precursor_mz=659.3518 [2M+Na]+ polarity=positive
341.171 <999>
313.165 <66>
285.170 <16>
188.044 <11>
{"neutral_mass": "318.1804", "formula": "C15H22N6O2", "groups": "amide", "smiles": "Cc1nc(Cn2cc(C(=O)NCC3(C)CCCCC3)nn2)no1", "instrument": "Bruker timsTOF Pro 2", "collision_energy": "40 eV", "ccs": "277.6"}
